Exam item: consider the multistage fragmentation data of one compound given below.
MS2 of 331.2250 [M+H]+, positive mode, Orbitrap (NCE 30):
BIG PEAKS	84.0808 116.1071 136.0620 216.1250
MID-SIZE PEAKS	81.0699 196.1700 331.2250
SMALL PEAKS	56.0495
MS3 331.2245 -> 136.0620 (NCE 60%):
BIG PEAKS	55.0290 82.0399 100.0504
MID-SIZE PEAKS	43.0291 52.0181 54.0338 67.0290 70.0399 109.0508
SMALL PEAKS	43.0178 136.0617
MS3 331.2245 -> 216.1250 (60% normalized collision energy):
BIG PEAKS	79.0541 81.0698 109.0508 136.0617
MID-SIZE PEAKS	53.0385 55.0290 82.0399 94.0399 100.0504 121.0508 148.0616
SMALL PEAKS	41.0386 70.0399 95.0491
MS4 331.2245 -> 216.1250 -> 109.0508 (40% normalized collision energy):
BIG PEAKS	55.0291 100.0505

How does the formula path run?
C17H27N6O+ -(C12H21NO)-> C5H6N5+
C17H27N6O+ -(C6H13NO)-> C11H14N5+
FORMULA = C17H26N6O
SMILES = COC1CCN(C2(CNc3cncc4ncnn34)CCCC2)CC1
